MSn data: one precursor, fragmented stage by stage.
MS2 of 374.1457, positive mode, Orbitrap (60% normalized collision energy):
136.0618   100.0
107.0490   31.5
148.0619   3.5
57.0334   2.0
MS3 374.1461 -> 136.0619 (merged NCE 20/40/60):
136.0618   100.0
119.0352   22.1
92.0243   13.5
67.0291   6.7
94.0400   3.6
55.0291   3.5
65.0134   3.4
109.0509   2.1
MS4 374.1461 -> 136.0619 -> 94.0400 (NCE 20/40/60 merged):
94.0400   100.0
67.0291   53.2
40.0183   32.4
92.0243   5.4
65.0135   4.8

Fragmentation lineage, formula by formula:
C17H20N5O5+ -(C12H14O5)-> C5H6N5+ -(CH2N2)-> C4H4N3+
Question: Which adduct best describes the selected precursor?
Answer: [M+H]+
Question: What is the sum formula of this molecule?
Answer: C17H19N5O5
Question: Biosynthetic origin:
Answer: Carbohydrates / Nucleosides / Purine nucleos(t)ides
Question: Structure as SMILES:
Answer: OCC1OC(n2cnc3c(NCc4ccc(O)cc4)ncnc32)C(O)C1O
Question: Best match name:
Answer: N6-(4-Hydroxybenzyl)-adenosine
